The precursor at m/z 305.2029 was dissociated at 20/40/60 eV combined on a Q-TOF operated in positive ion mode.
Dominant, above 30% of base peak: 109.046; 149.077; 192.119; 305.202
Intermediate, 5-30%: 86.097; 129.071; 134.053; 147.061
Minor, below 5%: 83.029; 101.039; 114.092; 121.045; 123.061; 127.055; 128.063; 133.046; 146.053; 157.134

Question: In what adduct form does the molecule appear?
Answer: [M+H]+
Question: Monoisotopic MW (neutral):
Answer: 304.1951
Question: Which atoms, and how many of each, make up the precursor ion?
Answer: C18H26FN2O+
Question: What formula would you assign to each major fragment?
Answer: 192.119 C12H15FN+, 149.077 C10H10F+, 147.061 C10H8F+, 134.053 C9H7F+, 133.046 C9H6F+, 121.045 C8H6F+, 109.046 C7H6F+, 86.097 C5H12N+
Question: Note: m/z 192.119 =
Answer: C12H15FN+
Question: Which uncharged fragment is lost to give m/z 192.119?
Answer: C6H11NO
Question: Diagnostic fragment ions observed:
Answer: 109.046 = fluorobenzyl
Question: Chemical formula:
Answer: C18H25FN2O
Question: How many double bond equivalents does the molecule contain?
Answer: 7
Question: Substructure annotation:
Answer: amide; secondary amine; benzene ring; piperidine; aryl fluoride
Question: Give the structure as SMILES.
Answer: CC(NC1CC(c2ccc(F)cc2)C1)C(=O)N1CCCCC1
Question: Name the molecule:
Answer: (2S)-2-{[3-(4-fluorophenyl)cyclobutyl]amino}-1-(piperidin-1-yl)propan-1-one
